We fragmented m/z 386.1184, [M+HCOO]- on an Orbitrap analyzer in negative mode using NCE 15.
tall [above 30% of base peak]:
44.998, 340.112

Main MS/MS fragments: 340.112 C18H18N3O2S-. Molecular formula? C18H19N3O2S. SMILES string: Cc1noc(C)c1CCC(=O)NCc1cccnc1-c1cccs1.
